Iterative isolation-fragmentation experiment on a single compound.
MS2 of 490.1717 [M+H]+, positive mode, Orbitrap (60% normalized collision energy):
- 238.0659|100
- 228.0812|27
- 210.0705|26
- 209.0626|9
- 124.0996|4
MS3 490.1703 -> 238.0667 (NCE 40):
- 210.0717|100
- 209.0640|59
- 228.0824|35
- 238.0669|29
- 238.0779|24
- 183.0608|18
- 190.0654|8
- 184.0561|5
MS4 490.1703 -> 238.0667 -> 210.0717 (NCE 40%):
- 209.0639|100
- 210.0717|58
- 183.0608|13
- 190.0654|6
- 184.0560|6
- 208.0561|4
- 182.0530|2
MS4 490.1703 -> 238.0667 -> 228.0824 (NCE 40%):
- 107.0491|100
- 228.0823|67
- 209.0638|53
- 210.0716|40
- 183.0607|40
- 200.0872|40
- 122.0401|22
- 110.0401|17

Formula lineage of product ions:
C26H25FN5O2S+ -(C11H16N4OS)-> C15H9FNO+ -(CO)-> C14H9FN+
Q: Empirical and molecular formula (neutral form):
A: C26H24FN5O2S
Q: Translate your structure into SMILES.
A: c1c(C(=O)N2CC(N3CCN(C(=O)c4nccs4)CC3)C2)ccc2c1ccn2-c1ccc(F)cc1
